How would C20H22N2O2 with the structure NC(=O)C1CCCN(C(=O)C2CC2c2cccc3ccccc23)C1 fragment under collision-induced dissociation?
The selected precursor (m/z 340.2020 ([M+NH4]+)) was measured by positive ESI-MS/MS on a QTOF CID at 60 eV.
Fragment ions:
77.038 10
78.034 34
94.029 9
94.065 14
104.050 38
122.060 100
132.044 6
